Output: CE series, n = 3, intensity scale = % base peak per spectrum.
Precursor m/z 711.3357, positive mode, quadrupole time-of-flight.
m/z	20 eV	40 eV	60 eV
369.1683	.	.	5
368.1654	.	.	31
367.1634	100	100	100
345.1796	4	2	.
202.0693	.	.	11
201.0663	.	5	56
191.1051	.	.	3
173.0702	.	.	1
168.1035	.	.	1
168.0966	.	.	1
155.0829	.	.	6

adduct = [2M+Na]+
fragments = 367.1634 C19H24N2NaO4+; 201.0663 C11H9N2O2+
formula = C19H24N2O4
smiles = COc1ccccc1CC(C)CC(=O)N1CC(c2cc(CO)on2)C1
